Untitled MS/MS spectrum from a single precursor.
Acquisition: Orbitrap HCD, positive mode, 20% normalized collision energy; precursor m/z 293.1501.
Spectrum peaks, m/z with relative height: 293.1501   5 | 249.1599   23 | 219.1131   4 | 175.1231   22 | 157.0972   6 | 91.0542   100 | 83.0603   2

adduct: [M+H]+
precursor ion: C15H21N2O4+
fragments: 249.1599 C14H21N2O2+; 175.1231 C11H15N2+; 91.0542 C7H7+
neutral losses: CO2 (carbon dioxide) to 249.1599
diagnostic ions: 91.0542 = benzyl/tropylium
formula: C15H20N2O4
rdbe: 7
groups: ester, secondary amine, carbamate, benzene ring, piperazine
smiles: CCOC(=O)C1CNCCN1C(=O)OCc1ccccc1
